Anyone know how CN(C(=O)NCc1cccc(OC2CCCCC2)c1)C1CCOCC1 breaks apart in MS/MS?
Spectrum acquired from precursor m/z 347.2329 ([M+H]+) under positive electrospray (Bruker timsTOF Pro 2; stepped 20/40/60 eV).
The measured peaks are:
Product m/z	116.1075	107.0494	85.0649	347.2330	67.0544	189.1280	77.0387	83.0493
rel_int	100	17	7	7	5	4	3	2
assignment	C6H14NO+	C7H7O+	C5H9O+	C20H31N2O3+	C5H7+	C13H17O+	C6H5+	C5H7O+
